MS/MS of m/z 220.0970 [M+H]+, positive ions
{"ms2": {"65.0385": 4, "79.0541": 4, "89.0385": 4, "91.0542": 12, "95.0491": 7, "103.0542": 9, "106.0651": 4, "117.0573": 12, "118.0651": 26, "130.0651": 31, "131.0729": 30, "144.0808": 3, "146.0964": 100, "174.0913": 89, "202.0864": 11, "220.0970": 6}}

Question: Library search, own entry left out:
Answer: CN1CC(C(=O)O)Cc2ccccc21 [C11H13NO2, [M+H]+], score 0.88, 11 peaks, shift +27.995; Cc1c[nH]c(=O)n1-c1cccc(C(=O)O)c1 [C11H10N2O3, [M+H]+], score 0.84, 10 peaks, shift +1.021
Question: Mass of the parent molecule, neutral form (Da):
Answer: 219.0895
Question: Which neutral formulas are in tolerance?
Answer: C12H13NO3 (+0.8 ppm), C9H14FNO4 (-4.4 ppm), C7H14ClN5O (+4.7 ppm); 4 CHNOPSFCl formulas within 5 ppm
Question: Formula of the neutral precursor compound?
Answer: C12H13NO3
Question: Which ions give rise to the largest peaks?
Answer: 202.0864 C12H12NO2+, 174.0913 C11H12NO+, 146.0964 C10H12N+, 131.0729 C9H9N+, 130.0651 C9H8N+, 118.0651 C8H8N+, 117.0573 C8H7N+, 91.0542 C7H7+
Question: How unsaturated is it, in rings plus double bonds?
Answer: 7
Question: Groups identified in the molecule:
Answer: carboxylic acid; lactam; benzene ring
Question: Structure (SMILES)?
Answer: C1CC(=O)N(CC(=O)O)c2ccccc2C1
Question: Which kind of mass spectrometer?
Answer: Orbitrap ID-X, MSn scans merged into one pseudo-MS2
Question: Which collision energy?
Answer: NCE 20/30/40/60 merged
